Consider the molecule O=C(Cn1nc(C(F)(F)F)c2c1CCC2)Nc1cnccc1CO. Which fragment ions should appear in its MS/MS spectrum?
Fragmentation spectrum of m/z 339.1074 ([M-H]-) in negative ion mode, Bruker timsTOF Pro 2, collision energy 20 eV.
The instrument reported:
strong (>30%): 233.0543
medium (5-30%): 169.0585 189.0647 339.1075
